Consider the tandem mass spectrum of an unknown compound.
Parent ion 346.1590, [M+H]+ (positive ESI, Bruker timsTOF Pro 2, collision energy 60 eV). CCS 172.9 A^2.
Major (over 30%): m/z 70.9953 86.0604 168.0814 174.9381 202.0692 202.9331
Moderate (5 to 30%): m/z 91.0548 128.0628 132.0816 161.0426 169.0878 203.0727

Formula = C18H23N3O2S
Smiles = O=C(CC1COCCN1)NCc1csc(CCc2ccccc2)n1
